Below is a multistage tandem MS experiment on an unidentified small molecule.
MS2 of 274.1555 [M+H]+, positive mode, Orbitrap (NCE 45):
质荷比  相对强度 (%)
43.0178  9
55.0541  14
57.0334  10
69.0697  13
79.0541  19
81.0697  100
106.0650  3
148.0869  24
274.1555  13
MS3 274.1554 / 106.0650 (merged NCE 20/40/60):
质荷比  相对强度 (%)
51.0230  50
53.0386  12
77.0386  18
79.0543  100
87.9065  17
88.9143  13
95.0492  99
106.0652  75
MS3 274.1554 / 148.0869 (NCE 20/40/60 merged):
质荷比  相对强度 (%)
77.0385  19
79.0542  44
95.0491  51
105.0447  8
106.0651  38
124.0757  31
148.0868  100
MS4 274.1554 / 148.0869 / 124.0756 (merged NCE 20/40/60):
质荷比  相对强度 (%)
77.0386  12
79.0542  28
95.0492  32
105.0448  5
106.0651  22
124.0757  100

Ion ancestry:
C15H20N3O2+, minus C8H12N2O2 gives C7H8N+
C15H20N3O2+, minus C7H10O2 gives C8H10N3+
{"formula": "C15H19N3O2", "smiles": "Cc1cc(C)nc(-c2noc(C3CCCOCC3)n2)c1"}
